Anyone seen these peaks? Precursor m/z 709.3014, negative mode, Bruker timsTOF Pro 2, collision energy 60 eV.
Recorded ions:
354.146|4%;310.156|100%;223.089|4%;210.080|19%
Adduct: [2M-H]-
Formula: C19H21N3O4
Smiles: c1(C(=O)O)ccc(C(=O)NC(CN2CCOCC2)c2ccccc2)cn1
